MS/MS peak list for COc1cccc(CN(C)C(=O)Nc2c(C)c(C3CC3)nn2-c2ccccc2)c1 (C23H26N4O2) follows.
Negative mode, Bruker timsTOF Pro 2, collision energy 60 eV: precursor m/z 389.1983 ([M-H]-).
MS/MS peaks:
[92.027, 100.0]  [107.051, 60.5] [C7H7O-]  [130.067, 32.2] [C9H8N-]  [134.061, 21.6] [C8H8NO-]  [162.066, 15.1] [C8H8N3O-]  [141.045, 9.7] [C9H5N2-]  [132.045, 7.5] [C8H6NO-]  [238.098, 4.3] [C14H12N3O-]  [117.046, 3.3] [C7H5N2-]  [106.042, 2.9]  [93.053, 2.6]  [222.066, 2.4] [C13H8N3O-]  [118.030, 2.3]  [211.087, 2.1] [C13H11N2O-]
